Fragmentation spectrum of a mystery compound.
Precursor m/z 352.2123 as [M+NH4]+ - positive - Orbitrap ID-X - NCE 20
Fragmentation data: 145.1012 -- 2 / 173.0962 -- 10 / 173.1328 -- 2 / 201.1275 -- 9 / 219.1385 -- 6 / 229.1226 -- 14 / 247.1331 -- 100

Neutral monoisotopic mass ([M+NH4]+): 352.2123 - 18.0338 = 334.1785 Da
Formula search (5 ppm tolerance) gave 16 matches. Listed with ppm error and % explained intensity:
C12H26N6O3S -0.7 ppm, 83%
C19H26O5 +1.3 ppm, 91%
C9H24F2N6O5 +2.5 ppm, 84%
C14H27ClN4O3 +3.9 ppm, 80%
C13H27N4O4P +4.4 ppm, 90%
The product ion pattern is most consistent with C19H26O5 (mass error +1.3 ppm, RDBE 7).
Peak-by-peak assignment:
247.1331 C15H19O3+, loss of C4H11NO2
229.1226 C15H17O2+, loss of C4H13NO3
219.1385 C14H19O2+, loss of C5H11NO3
201.1275 C14H17O+, loss of C5H13NO4
173.0962 C12H13O+, loss of C7H17NO4
Structural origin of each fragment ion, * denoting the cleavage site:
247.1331 *C1C2C(CC(C)C3C=CC(=O)C13C)OC(=O)C2C
Best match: Arnicolide C (C19H26O5), SMILES CC(C)C(=O)OC1C2C(CC(C)C3C=CC(=O)C31C)OC(=O)C2C
Configuration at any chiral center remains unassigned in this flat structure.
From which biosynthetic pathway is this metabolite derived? Terpenoids / Sesquiterpenoids
